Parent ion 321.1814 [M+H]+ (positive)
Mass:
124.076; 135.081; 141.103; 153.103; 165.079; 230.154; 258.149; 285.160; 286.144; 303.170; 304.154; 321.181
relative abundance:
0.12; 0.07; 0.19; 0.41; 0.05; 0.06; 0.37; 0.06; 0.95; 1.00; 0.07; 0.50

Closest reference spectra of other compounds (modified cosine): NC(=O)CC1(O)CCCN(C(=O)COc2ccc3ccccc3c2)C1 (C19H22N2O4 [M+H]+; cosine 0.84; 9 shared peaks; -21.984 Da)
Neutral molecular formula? C17H24N2O4
Fragmentation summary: 304.154 C17H22NO4+; 303.170 C17H23N2O3+; 286.144 C17H20NO3+; 258.149 C16H20NO2+; 153.103 C8H13N2O+; 141.103 C7H13N2O+; 135.081 C9H11O+; 124.076 C7H10NO+
NEUTRAL_LOSSES: H3N (ammonia) to 304.154, H2O (water) to 303.170
Deduced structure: O=C(N)CC1(O)CCCN(C(=O)COc2ccc(CC)cc2)C1
Which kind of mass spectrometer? Bruker timsTOF Pro 2
Collision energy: 20 eV
CCS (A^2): 179.7
